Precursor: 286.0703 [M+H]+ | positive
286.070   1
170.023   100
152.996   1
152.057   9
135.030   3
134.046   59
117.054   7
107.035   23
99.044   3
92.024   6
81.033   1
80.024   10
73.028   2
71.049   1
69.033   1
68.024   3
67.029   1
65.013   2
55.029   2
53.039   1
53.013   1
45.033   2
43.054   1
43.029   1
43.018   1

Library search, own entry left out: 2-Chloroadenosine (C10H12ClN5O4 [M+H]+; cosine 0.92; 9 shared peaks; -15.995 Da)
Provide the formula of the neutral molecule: C10H12ClN5O3
What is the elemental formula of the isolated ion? C10H13ClN5O3+
Ring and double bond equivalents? 7
What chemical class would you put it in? Nucleosides, nucleotides, and analogues > Purine nucleosides > Purine 2-deoxyribonucleosides
Top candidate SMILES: c1(N)nc(Cl)nc2c1ncn2C1CC(O)C(CO)O1
Identify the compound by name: Cladribine
Instrument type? Orbitrap ID-X, MSn scans merged into one pseudo-MS2
Energy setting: NCE 20/30/40/60 merged
